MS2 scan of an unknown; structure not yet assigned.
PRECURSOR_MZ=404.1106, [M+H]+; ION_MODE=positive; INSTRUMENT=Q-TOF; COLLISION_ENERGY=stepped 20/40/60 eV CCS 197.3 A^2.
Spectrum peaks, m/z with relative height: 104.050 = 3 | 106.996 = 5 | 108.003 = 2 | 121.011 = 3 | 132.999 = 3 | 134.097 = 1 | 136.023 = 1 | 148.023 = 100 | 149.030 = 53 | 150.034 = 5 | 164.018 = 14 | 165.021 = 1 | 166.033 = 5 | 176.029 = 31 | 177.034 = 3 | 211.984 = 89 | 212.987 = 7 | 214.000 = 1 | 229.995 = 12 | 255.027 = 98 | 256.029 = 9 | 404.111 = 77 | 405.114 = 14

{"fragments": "211.984 C8H6NO2S2+, 149.030 C8H7NS+, 148.023 C8H6NS+", "formula": "C19H21N3O3S2", "smiles": "CCc1ccccc1NC(=O)CN(C)S(=O)(=O)c1ccc2nc(C)sc2c1", "name": "N-(2-ethylphenyl)-2-(N-methyl-2-methyl-1,3-benzothiazole-6-sulfonamido)acetamide"}
